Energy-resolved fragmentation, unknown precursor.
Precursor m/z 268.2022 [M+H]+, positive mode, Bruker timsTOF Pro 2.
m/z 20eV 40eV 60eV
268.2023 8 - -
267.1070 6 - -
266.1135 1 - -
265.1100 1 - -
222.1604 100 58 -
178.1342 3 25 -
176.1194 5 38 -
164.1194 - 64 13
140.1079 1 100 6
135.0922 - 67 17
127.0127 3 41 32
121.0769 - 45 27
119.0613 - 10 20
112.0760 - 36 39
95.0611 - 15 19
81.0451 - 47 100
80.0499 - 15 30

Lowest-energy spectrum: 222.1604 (C12H20N3O+) on top. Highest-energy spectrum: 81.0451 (C4H5N2+) on top.
Note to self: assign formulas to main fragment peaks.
222.1604 C12H20N3O+, 178.1342 C10H16N3+, 176.1194 C10H14N3+, 164.1194 C9H14N3+, 140.1079 C8H14NO+, 135.0922 C8H11N2+, 121.0769 C7H9N2+, 119.0613 C7H7N2+
So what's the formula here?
C14H25N3O2
Structure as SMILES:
CCOC(CN1CCCC(c2ccn[nH]2)C1)OCC
Substance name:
1-(2,2-diethoxyethyl)-3-(1H-pyrazol-5-yl)piperidine
